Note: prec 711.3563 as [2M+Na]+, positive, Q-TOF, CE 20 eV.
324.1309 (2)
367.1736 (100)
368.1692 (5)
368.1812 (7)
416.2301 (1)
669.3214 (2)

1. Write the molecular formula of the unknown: C18H24N4O3
